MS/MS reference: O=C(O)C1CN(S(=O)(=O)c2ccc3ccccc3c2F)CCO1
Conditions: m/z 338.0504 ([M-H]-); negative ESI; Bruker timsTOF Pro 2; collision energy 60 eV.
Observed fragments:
77.9656:10[NO2S-] 125.0389:36[C10H5-] 127.0546:100[C10H7-] 140.0495:17 143.0501:39 145.0435:4 145.0556:3 158.0369:2 160.0563:6 166.0656:32 191.0168:37[C10H7O2S-] 230.0237:2
